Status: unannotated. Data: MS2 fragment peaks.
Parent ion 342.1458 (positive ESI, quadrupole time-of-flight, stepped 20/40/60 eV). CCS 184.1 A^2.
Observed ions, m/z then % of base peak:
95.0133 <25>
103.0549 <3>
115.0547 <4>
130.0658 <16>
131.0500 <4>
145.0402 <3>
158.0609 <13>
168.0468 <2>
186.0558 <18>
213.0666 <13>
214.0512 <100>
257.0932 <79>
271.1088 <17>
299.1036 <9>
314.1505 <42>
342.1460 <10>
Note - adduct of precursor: [M+H]+. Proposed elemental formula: C18H19N3O4. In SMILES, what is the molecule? CC1(C)C(=O)NCCN1C(=O)c1cccc(NC(=O)c2ccco2)c1. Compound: N-[3-(2,2-dimethyl-3-oxopiperazine-1-carbonyl)phenyl]furan-2-carboxamide.
